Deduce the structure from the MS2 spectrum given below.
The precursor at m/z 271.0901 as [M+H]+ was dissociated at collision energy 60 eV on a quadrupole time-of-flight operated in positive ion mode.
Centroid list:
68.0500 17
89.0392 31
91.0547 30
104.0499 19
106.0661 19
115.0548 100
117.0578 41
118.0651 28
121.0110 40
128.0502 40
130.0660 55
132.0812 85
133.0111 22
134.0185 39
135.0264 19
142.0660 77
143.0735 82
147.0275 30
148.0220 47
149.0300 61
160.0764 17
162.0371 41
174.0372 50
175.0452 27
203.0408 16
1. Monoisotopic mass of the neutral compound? 270.0827
2. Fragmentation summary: 174.0372 C10H8NS+, 130.0660 C9H8N+, 128.0502 C9H6N+, 117.0578 C8H7N+, 115.0548 C9H7+
3. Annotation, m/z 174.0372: C10H8NS+
4. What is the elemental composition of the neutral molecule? C15H14N2OS
5. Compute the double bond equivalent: 10
6. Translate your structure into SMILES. O=C1CCc2cc(-c3csc(C4CC4)n3)ccc2N1
